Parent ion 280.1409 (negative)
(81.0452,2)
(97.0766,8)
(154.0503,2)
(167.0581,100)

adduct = [M-H]-
candidate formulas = C7H20ClN9O (+0.9 ppm), C10H21F2N5S (-1.4 ppm), C12H19N5O3 (-2.2 ppm); 6 CHNOPSFCl formulas within 5 ppm
formula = C12H19N5O3
smiles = O=C(c1nnn(C(C)(C)C)n1)N1CCCCC1C(=O)O
instrument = Orbitrap ID-X
collision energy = NCE 30%
